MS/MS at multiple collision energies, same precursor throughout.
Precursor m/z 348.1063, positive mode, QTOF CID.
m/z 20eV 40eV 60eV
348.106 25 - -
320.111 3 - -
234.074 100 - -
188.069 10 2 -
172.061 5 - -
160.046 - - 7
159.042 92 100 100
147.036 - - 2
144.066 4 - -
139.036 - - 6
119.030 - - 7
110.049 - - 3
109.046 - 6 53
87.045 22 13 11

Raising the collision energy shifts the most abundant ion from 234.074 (C10H11F3NO2+) to 159.042 (C8H6F3+).
- Precursor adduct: [M+H]+
- Write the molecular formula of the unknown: C15H16F3NO5
- Resolved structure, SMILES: C1OCCOC1C(=O)N(CC(=O)O)Cc1ccc(C(F)(F)F)cc1
